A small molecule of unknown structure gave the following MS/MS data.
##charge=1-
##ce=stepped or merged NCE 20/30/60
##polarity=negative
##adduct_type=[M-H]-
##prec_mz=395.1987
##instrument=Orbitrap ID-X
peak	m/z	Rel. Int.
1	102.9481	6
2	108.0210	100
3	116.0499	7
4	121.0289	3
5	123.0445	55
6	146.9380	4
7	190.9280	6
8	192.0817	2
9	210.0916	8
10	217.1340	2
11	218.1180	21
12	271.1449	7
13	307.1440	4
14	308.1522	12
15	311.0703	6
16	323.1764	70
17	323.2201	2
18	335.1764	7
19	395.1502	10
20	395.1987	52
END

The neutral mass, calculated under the [M-H]- assumption, is 395.1987 + 1.0073 = 396.2060 Da.
My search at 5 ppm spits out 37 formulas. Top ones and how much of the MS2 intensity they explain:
C16H28N8O2S +1.0 ppm, 93%
C23H28N2O4 +2.7 ppm, 93%
C18H29ClN6O2 +4.9 ppm, 90%
Rather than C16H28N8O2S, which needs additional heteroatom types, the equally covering C23H28N2O4 is selected (+2.7 ppm, RDBE 11).
Going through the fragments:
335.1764 C21H23N2O2-, loss of C2H4O2
323.1764 C20H23N2O2-, loss of C3H4O2
308.1522 C19H20N2O2-, loss of C4H7O2
271.1449 C16H19N2O2-, loss of C7H8O2
210.0916 C14H12NO-, loss of C9H15NO3
123.0445 C7H7O2-, loss of C16H20N2O2
108.0210 C6H4O2-, loss of C17H23N2O2
Fragment-to-structure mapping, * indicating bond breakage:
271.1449 *C(C)C(=O)Nc1cccc(C(=O)N2CCC(C)CC2)c1
123.0445 *Oc1ccccc1OC
108.0210 *Oc1ccccc1O*
Spectrum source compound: COc1ccccc1OC(C)C(=O)Nc1cccc(C(=O)N2CCC(C)CC2)c1, C23H28N2O4.
